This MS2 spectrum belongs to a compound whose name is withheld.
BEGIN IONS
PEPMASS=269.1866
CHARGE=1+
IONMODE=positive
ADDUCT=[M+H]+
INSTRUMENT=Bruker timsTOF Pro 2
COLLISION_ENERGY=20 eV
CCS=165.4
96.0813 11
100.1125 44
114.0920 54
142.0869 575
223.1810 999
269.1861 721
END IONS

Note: [M+H]+ assumed; M = 269.1866 - 1.0073 = 268.1793 Da.
Q: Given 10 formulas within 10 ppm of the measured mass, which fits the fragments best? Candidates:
C11H25FN2O4 -1.9 ppm, 62%
C14H24N2O3 +2.4 ppm, 100%
C8H25N6O2P +6.2 ppm, 65%
C12H21FN6 -6.9 ppm, 63%
C7H21FN8O2 +8.1 ppm, 65%
Fragment-based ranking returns C14H24N2O3; error = +2.4 ppm, RDBE = 4.
Main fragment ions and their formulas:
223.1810 C13H23N2O+, loss of formic acid (or H2O + CO) (CH2O2)
142.0869 C7H12NO2+, loss of C7H13NO
114.0920 C6H12NO+, loss of C8H13NO2
100.1125 C6H14N+, loss of C8H11NO3
Fragmentation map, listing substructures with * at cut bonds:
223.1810 *C1(C)CCCN1CC(=O)N1CCC(C)CC1
142.0869 *CN1CCCC1(C)C(=O)O
100.1125 *N1CCC(C)CC1
Hit: 2-methyl-1-[2-(4-methylpiperidin-1-yl)-2-oxoethyl]pyrrolidine-2-carboxylic acid, C14H24N2O3, CC1CCN(C(=O)CN2CCCC2(C)C(=O)O)CC1
Mirror-image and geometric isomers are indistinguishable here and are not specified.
